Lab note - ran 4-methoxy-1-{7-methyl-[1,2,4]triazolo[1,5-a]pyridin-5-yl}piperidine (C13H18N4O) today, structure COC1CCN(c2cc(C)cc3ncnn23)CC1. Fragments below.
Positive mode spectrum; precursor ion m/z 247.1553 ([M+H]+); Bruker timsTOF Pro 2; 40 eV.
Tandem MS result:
{"ions": [[107.0613,12],[132.0564,25,"C7H6N3+"],[133.0638,5],[134.0720,6,"C7H8N3+"],[135.0923,5],[161.0835,100,"C8H9N4+"],[172.0753,4],[173.0834,7,"C9H9N4+"],[185.0833,5,"C10H9N4+"],[187.0987,19,"C10H11N4+"],[215.1295,4,"C12H15N4+"],[247.1566,34,"C13H19N4O+"]]}
